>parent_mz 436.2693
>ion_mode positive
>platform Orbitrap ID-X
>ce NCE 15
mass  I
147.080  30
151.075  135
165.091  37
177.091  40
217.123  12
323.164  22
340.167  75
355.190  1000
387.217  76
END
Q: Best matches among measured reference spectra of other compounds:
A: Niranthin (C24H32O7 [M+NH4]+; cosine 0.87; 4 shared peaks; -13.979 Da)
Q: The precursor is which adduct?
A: [M+NH4]+
Q: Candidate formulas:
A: C24H34O6 (-0.2 ppm), C17H31FN6O5 (+3.5 ppm), C17H32ClFN8O (-4.0 ppm), C18H35F4N2O2P (-4.2 ppm); 41 CHNOPSFCl formulas within 5 ppm
Q: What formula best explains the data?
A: C24H34O6
Q: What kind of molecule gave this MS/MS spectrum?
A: Lignans, neolignans and related compounds > Dibenzylbutane lignans
Q: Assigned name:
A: Phyllanthin
Q: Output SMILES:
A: COCC(Cc1ccc(OC)c(OC)c1)C(COC)Cc1ccc(OC)c(OC)c1
